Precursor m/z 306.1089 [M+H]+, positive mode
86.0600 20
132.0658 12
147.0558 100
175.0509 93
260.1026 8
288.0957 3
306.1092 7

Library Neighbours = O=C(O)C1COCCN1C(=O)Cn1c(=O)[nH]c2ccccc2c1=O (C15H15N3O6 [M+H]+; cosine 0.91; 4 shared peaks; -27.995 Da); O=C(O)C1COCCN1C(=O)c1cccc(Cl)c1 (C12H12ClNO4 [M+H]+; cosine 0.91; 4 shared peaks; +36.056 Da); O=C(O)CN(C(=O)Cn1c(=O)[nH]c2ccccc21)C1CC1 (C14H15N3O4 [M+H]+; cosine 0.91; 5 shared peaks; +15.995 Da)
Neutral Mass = 305.1012
Formula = C14H15N3O5
Fragments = 260.1026 C13H14N3O3+, 175.0509 C9H7N2O2+, 147.0558 C8H7N2O+, 132.0658 C5H10NO3+, 86.0600 C4H8NO+
Groups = carboxylic acid; amide; benzene ring; morpholine; imidazole
Smiles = c1cccc2c1[nH]c(=O)n2CC(=O)N1CCOCC1C(=O)O
Instrument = Bruker timsTOF Pro 2
Collision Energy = 20 eV
Ccs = 166.7
